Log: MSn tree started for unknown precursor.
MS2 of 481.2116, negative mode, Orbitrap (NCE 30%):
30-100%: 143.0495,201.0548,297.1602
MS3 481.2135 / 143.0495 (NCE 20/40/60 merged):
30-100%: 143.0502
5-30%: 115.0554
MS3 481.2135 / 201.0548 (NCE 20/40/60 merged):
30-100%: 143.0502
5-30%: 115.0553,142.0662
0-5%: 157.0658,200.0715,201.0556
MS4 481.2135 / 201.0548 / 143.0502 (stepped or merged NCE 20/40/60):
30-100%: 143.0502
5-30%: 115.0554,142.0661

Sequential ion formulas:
C30H29N2O4-, minus C20H22N2O3 gives C10H7O-
Question: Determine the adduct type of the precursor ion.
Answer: [M-H]-
Question: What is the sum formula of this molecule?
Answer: C30H30N2O4
Question: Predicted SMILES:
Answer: O=C(COc1ccc2ccccc2c1)NC1CCCCC1NC(=O)COc1ccc2ccccc2c1
